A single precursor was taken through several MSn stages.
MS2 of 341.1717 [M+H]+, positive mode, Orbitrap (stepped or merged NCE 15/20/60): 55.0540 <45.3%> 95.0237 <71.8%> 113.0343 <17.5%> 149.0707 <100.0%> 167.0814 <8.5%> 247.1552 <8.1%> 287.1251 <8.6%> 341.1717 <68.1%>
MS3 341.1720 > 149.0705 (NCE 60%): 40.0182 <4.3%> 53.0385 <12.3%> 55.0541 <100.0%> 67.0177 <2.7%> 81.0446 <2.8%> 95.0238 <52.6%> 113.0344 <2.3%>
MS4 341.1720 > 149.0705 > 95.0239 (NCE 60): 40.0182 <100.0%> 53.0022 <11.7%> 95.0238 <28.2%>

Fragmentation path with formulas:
C17H21N6O2+ -(C9H12N4O)-> C8H9N2O+ -(C4H6)-> C4H3N2O+
1. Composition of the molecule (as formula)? C17H20N6O2
2. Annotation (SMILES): CCn1c(C)cc2[nH]nc(NC(=O)c3ccnn3C3CCC3)c2c1=O
3. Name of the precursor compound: 1-cyclobutyl-N-{5-ethyl-6-methyl-4-oxo-1H,4H,5H-pyrazolo[4,3-c]pyridin-3-yl}-1H-pyrazole-5-carboxamide
